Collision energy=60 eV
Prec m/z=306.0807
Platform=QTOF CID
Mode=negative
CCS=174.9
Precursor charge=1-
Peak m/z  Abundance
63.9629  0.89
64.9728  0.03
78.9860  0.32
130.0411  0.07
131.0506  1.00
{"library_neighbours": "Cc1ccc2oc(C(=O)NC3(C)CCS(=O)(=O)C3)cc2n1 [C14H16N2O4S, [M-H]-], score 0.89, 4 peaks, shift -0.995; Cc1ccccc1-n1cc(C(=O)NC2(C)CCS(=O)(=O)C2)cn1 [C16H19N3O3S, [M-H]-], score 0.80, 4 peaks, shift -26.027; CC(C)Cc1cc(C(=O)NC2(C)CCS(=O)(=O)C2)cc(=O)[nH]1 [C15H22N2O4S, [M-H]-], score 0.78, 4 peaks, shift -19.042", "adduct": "[M-H]-", "neutral_mass": "307.0878", "formula": "C15H17NO4S", "smiles": "Cc1cccc2cc(C(=O)NC3(C)CCS(=O)(=O)C3)oc12"}
